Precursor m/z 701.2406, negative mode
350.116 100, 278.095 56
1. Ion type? [2M-H]-
2. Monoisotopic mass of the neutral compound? 351.1237
3. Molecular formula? C18H22ClNO4
4. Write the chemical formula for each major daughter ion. 350.116 C18H21ClNO4-; 278.095 C15H17ClNO2-
5. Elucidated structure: O=C(O)CCN(C(=O)C1CC1c1cccc(Cl)c1)C1CCOCC1
6. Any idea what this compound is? 3-{1-[2-(3-chlorophenyl)cyclopropyl]-N-(oxan-4-yl)formamido}propanoic acid
7. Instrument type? Bruker timsTOF Pro 2
8. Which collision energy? 40 eV
9. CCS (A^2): 266.4
